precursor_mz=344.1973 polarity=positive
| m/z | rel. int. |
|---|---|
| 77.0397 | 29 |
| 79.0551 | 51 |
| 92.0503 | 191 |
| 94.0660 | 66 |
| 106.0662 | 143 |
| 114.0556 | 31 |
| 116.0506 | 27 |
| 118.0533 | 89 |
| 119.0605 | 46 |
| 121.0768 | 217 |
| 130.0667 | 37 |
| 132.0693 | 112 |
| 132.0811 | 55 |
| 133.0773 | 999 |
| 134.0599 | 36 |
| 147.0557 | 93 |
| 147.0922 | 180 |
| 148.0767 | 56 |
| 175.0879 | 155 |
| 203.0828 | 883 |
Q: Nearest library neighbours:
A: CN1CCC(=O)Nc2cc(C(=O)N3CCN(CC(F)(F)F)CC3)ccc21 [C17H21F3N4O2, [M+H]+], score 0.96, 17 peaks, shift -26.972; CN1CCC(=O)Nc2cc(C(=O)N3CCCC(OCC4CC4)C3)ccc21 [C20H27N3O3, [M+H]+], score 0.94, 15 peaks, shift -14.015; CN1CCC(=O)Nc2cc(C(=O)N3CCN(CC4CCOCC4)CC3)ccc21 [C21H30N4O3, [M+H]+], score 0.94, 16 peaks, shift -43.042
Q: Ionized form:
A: [M+H]+
Q: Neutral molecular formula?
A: C19H25N3O3
Q: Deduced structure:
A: CN1CCC(=O)Nc2cc(C(=O)N3CCC4OCCCC4C3)ccc21
Q: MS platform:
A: Bruker timsTOF Pro 2
Q: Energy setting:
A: 60 eV
Q: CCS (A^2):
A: 188.8
